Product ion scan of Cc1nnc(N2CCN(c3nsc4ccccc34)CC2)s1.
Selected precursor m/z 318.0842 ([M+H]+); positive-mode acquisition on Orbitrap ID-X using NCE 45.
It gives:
m/z 42.0338;3 C2H4N+ / 74.0057;4 / 99.0010;11 C3H3N2S+ / 101.0166;3 C3H5N2S+ / 102.0244;3 / 136.0215;6 C7H6NS+ / 142.0432;100 C5H8N3S+ / 150.0370;3 / 168.0590;4 C7H10N3S+ / 175.0323;2 C9H7N2S+ / 177.0480;71 C9H9N2S+ / 203.0636;15 C11H11N2S+ / 318.0841;15 C14H16N5S2+
